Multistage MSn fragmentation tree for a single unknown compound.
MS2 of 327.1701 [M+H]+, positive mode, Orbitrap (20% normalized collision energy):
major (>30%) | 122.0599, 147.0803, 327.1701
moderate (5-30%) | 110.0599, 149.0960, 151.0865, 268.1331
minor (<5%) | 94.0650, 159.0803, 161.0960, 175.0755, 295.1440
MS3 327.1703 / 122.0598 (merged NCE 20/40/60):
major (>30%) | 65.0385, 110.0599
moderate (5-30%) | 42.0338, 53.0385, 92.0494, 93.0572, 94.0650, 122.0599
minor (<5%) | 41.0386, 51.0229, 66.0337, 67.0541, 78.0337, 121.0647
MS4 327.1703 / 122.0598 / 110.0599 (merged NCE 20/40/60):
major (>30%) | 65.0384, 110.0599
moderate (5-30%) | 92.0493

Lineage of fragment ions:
C19H23N2O3+, minus C12H15NO2 gives C7H8NO+, minus C gives C6H8NO+
Elemental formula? C19H22N2O3. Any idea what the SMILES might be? c1cnc(OC)c(CN(C)C(=O)C2(c3ccc(OC)cc3)CC2)c1. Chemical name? 1-(4-METHOXYPHENYL)-N-[(2-METHOXYPYRIDIN-3-YL)METHYL]-N-METHYLCYCLOPROPANE-1-CARBOXAMIDE.
